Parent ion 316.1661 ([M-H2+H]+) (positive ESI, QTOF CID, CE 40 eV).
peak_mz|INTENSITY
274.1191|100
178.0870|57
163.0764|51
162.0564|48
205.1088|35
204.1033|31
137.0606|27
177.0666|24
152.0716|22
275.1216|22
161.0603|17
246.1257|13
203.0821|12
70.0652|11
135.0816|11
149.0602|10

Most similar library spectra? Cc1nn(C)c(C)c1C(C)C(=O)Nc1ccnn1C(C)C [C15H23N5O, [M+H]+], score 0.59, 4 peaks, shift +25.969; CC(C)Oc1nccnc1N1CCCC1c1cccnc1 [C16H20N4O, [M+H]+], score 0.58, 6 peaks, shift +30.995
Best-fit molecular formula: C17H23N3O3
Composition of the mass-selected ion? C17H22N3O3+
What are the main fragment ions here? 274.1191 C14H16N3O3+; 205.1088 C12H15NO2+; 204.1033 C12H14NO2+; 178.0870 C10H12NO2+; 177.0666 C9H9N2O2+; 163.0764 C10H11O2+; 162.0564 C9H8NO2+; 137.0606 C8H9O2+
Proposed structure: COc1ccc2c(c1)OCCN(C(C)c1nc(C(C)C)no1)C2
